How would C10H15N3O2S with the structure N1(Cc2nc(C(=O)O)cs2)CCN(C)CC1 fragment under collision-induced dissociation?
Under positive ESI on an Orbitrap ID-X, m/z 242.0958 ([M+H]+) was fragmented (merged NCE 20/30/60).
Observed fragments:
strong (>30%): 113.107 70.065 242.096
medium (5-30%): 98.084 42.034
weak (<5%): 141.000 113.005
